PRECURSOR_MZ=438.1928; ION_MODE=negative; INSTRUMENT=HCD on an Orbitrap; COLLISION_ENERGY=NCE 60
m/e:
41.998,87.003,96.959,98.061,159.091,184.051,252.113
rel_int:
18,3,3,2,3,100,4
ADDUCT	[M-H]-
CANDIDATE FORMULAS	C12H28F3N7O7 (-0.4 ppm), C20H32F3NO4S (-0.8 ppm), C26H25N5O2 (-1.7 ppm), C21H28F3N5S (-3.8 ppm), C17H34Cl2F3N3O2 (+4.7 ppm); 63 CHNOPSFCl formulas within 5 ppm
FORMULA	C26H25N5O2
FRAGMENTS	252.113 C15H14N3O-; 184.051 C10H6N3O-; 159.091 C10H11N2-; 41.998 CNO-
SMILES	c1ccc2c(c1)oc1c(N3CCC(C(=O)NCCc4c[nH]c5ccccc45)CC3)ncnc12
